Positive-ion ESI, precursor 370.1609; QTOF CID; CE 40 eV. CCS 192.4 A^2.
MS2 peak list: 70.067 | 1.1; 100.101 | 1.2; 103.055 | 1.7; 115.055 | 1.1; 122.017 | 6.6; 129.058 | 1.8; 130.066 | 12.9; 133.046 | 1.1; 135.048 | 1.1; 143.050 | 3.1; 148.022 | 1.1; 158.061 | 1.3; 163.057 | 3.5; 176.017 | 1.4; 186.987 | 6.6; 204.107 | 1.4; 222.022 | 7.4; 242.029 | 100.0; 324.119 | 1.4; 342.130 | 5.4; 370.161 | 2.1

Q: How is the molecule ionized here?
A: [M+H]+
Q: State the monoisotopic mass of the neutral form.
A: 369.1522
Q: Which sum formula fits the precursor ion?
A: C17H25FN3O3S+
Q: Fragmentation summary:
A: 342.130 C15H21FN3O3S+, 242.029 C10H9FNO3S+, 222.022 C10H8NO3S+, 186.987 C7H4FO3S+
Q: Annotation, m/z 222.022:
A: C10H8NO3S+
Q: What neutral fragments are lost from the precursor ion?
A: C2H4 (ethylene) to 342.130
Q: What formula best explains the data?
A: C17H24FN3O3S
Q: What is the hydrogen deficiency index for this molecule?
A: 7
Q: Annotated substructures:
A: amide; secondary amine; sulfonamide; benzene ring; pyrrolidine; aryl fluoride
Q: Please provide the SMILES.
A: CCCN(C(=O)c1ccc(F)c(S(=O)(=O)NC2CC2)c1)C1CCNC1
